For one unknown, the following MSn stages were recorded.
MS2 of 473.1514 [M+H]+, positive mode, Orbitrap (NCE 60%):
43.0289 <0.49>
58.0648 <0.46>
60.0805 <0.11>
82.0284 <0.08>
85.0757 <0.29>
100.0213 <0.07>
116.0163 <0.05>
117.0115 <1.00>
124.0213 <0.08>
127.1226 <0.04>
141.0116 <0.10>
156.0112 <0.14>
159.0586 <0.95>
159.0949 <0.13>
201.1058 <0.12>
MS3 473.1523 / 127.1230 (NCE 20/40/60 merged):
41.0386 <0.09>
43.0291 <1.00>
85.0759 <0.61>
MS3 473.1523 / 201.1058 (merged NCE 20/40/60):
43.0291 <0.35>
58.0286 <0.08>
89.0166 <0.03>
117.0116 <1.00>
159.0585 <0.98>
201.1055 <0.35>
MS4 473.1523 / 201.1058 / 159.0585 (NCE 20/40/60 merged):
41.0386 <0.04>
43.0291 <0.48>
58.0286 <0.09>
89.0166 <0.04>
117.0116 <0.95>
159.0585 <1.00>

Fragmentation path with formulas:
C19H29N4O6S2+, minus C12H14N2O6S2 gives C7H15N2+
C19H29N4O6S2+, minus C10H12N2O5S gives C9H17N2OS+, minus C3H6 gives C6H11N2OS+
Question: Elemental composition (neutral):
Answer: C19H28N4O6S2
Question: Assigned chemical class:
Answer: Organoheterocyclic compounds > Lactams > Beta lactams
Question: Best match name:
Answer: Cefathiamidine
Question: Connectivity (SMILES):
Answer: N(C(=O)CSC(=NC(C)C)NC(C)C)C1C(=O)N2C(C(=O)O)=C(COC(C)=O)CSC12
